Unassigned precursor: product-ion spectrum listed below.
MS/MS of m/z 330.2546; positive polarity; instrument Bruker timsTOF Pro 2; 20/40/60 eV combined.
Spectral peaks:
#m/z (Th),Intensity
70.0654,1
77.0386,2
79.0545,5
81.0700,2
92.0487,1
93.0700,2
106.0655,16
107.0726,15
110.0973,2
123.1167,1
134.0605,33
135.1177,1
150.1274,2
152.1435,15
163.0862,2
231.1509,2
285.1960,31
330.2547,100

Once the [M+H]+ adduct is accounted for, M = 330.2546 - 1.0073 = 329.2473 Da.
We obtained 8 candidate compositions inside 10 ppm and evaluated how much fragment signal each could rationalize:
C17H32FN3O2 -1.6 ppm, 59%
C20H31N3O +1.9 ppm, 100%
C10H29F2N9O +3.1 ppm, 36%
C18H36NO2P -3.2 ppm, 36%
C13H28FN9 +6.5 ppm, 74%
No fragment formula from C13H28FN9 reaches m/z 231.1509, yet C20H31N3O explains it as C14H19N2O+.
Note: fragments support C20H31N3O best. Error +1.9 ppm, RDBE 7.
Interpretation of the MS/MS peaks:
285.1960 C18H25N2O+, loss of dimethylamine or ethylamine (C2H7N)
152.1435 C10H18N+, loss of C10H14N2O
134.0605 C8H8NO+, loss of C12H24N2
107.0726 C7H9N+, loss of C13H23N2O
106.0655 C7H8N+, loss of C13H24N2O
79.0545 C6H7+, loss of C14H25N3O
Everything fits Cc1ccc(CC(=O)N2CCC3(CCC(N(C)C)CC3)CC2)cn1, a C20H31N3O molecule.
